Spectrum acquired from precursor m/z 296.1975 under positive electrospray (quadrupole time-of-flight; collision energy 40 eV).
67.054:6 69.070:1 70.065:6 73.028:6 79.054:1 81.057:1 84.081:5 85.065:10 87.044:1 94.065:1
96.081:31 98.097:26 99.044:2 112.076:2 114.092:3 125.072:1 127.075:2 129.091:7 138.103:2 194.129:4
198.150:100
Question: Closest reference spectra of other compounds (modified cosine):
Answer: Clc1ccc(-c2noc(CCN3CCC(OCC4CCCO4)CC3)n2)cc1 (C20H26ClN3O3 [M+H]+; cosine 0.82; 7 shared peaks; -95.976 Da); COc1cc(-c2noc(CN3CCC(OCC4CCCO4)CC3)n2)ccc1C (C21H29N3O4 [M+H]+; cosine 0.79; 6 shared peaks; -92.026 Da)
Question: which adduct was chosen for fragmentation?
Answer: [M+H]+
Question: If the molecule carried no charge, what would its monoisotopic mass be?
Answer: 295.1896
Question: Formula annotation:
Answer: C15H25N3O3
Question: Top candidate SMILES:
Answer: CCc1nc(C2CCCN2CCOCC2CCCO2)no1
